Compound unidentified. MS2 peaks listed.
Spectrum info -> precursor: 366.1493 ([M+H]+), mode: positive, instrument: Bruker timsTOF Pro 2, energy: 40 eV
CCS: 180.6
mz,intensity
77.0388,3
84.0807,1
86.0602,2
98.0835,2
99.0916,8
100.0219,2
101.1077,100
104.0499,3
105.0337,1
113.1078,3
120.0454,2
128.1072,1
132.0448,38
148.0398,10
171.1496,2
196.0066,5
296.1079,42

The [M+H]+ assignment implies a neutral mass of 366.1493 - 1.0073 = 365.1420 Da.
There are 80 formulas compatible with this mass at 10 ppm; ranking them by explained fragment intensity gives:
C17H23N3O4S +3.0 ppm, 95%
C16H21FN5O2P +0.9 ppm, 92%
C15H17F2N7O2 +2.3 ppm, 90%
C13H22F2N5O3P -2.2 ppm, 74%
Result: C17H23N3O4S (+3.0 ppm, RDBE 8). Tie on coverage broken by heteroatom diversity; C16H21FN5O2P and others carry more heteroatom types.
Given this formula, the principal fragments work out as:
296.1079 C13H18N3O3S+, loss of C4H6O
196.0066 C8H6NO3S+, loss of C9H18N2O
132.0448 C8H6NO+, loss of C9H18N2O3S
113.1078 C6H13N2+, loss of C11H11NO4S
104.0499 C7H6N+, loss of C10H18N2O4S
101.1077 C5H13N2+, loss of C12H11NO4S
99.0916 C5H11N2+, loss of C12H13NO4S
Conclusion: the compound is N1(S(=O)(=O)Cc2noc3ccccc23)CCCN(C(=O)C(C)C)CC1, formula C17H23N3O4S.
